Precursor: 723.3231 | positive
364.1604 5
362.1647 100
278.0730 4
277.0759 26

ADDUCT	[2M+H]+
FORMULA	C17H23N5O2S
INSTRUMENT	Bruker timsTOF Pro 2
COLLISION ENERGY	40 eV
CCS	257.8
